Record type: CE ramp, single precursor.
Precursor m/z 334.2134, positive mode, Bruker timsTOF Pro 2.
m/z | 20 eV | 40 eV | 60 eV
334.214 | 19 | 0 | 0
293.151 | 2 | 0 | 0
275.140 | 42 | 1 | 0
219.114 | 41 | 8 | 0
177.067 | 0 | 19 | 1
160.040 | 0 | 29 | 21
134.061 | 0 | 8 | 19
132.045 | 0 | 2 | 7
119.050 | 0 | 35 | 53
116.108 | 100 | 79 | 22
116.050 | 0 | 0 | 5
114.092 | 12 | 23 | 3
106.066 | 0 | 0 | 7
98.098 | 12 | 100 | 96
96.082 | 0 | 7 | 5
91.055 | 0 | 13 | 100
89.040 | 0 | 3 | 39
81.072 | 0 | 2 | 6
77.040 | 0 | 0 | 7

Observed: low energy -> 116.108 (C6H14NO+) base peak; high energy -> 91.055 (C7H7+) base peak.
{"adduct": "[M+H]+", "fragments": "275.140 C15H19N2O3+; 219.114 C12H15N2O2+; 177.067 C9H9N2O2+; 160.040 C9H6NO2+; 134.061 C8H8NO+; 119.050 C8H7O+; 116.108 C6H14NO+; 114.092 C6H12NO+", "formula": "C18H27N3O3", "smiles": "CC(C)NC(=O)c1cccc(CNC(=O)N2CC(C)OC(C)C2)c1"}
